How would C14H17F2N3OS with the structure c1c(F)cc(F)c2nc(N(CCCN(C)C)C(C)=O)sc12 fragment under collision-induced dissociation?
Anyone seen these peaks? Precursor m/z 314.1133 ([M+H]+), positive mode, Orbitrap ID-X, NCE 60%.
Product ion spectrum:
199.0136 999 C8H5F2N2S+
227.0450 553 C10H9F2N2S+
58.0650 50 C3H8N+
172.0028 43 C7H4F2NS+
86.0963 41 C5H12N+
